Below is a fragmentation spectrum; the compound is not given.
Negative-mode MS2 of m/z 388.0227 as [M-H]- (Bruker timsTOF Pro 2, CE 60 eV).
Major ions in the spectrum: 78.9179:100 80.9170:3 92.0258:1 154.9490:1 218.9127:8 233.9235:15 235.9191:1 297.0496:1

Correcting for [M-H]-, the parent compound comes out at 388.0227 + 1.0073 = 389.0300 Da.
Elemental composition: C15H20BrNO4S, +0.9 ppm, RDBE 6.
With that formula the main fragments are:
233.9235 C6H5BrNO2S-, loss of C9H14O2
218.9127 C6H4BrO2S-, loss of C9H15NO2
78.9179 Br-, loss of C15H19NO4S; bromide
Cleaved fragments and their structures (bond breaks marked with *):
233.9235 *NS(=O)(=O)c1cccc(Br)c1
218.9127 *S(=O)(=O)c1cccc(Br)c1
Verdict: O=C(O)C1CCCCCCC1NS(=O)(=O)c1cccc(Br)c1 (formula C15H20BrNO4S).
WARNING: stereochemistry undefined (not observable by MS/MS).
